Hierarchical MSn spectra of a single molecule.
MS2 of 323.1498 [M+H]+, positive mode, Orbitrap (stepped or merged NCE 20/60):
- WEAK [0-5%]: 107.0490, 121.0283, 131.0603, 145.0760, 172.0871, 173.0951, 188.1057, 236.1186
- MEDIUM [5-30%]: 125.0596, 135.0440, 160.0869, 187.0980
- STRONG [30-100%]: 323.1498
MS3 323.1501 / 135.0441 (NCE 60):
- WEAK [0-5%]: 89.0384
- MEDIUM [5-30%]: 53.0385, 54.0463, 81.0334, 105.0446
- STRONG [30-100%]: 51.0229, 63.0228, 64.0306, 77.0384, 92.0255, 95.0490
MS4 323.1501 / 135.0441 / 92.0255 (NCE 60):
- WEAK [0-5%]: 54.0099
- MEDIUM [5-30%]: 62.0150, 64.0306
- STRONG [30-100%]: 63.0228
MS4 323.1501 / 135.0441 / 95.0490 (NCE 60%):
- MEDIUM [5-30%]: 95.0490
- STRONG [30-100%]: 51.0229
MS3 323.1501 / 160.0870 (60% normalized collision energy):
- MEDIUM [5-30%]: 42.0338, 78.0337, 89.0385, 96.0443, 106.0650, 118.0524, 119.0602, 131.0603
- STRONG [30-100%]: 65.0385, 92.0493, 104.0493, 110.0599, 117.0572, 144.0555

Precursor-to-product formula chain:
C18H19N4O2+, minus C10H12N4 gives C8H7O2+, minus C2H3O gives C6H4O+
C18H19N4O2+, minus C10H12N4 gives C8H7O2+, minus C2O gives C6H7O+
C18H19N4O2+, minus C9H9NO2 gives C9H10N3+
{"formula": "C18H18N4O2", "smiles": "COc1cccc(C(=O)NCc2ccnc(-c3cnn(C)c3)c2)c1"}
